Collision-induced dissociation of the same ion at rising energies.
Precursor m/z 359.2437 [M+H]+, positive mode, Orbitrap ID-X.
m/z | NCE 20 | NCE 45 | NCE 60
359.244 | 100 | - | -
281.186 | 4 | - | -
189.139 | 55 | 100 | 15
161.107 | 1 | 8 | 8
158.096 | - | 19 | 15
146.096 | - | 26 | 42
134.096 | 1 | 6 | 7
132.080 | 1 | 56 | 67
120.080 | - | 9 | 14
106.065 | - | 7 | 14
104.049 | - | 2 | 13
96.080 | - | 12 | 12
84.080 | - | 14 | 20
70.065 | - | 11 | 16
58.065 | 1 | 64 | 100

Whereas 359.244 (C20H31N4O2+) is the most intense fragment under gentle conditions, 58.065 (C3H8N+) prevails under harsh ones.
Top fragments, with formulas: 189.139 C12H17N2+, 158.096 C11H12N+, 146.096 C10H12N+, 132.080 C9H10N+, 120.080 C8H10N+, 106.065 C7H8N+, 104.049 C7H6N+, 96.080 C6H10N+
Q: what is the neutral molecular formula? C20H30N4O2
Enter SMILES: CC(=O)NC1CCCN(C(=O)CN2CCCN(c3ccccc3)CC2)C1
